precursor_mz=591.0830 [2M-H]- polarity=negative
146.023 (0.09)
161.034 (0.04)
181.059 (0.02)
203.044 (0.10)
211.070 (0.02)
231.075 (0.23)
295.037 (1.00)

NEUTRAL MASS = 296.0442
FORMULA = C10H11F3N2O3S
SMILES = O=S(=O)(NC1CCOC1)c1ccc(C(F)(F)F)nc1
NAME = N-(oxolan-3-yl)-6-(trifluoromethyl)pyridine-3-sulfonamide
INSTRUMENT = Bruker timsTOF Pro 2
COLLISION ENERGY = 60 eV
CCS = 216.0
